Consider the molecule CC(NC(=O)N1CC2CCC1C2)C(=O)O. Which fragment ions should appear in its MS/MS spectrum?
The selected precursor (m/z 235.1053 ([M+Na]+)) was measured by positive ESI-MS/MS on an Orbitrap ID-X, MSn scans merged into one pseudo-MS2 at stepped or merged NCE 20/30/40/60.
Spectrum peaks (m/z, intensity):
79.054 4 C6H7+
81.070 12 C6H9+
98.096 30 C6H12N+
120.078 35 C6H11NNa+
138.016 91 C4H5NNaO3+
235.105 100 C10H16N2NaO3+
